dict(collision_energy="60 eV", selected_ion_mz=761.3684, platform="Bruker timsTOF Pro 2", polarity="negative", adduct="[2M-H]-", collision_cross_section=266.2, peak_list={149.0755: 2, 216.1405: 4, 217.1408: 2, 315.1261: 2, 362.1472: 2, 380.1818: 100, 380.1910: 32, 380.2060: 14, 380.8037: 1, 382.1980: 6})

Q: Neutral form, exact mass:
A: 381.1889
Q: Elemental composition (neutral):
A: C17H22F3N7
Q: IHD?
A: 9
Q: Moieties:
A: piperidine, pyrimidine, trifluoromethyl
Q: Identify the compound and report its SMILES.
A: c1(C2CCCN(c3nc(N(C)C)cc(C(F)(F)F)n3)C2)n[nH]c(C2CC2)n1
